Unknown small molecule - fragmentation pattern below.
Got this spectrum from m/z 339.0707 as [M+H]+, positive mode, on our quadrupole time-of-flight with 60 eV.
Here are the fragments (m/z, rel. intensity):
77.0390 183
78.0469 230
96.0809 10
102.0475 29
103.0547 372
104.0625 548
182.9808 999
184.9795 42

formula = C15H19BrN2O2
smiles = Cc1cc(CNC(=O)NC2CC3CCC2O3)ccc1Br
